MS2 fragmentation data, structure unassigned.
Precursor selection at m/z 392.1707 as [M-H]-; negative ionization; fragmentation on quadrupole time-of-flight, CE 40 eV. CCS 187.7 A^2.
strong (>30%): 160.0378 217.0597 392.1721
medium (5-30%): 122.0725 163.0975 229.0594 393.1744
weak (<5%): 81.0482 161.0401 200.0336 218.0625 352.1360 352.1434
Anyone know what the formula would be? C19H22F3N5O. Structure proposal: O=C(CN1CCCC(c2nncn2C2CC2)C1)Nc1cccc(C(F)(F)F)c1. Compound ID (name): 2-[3-(4-cyclopropyl-4H-1,2,4-triazol-3-yl)piperidin-1-yl]-N-[3-(trifluoromethyl)phenyl]acetamide.
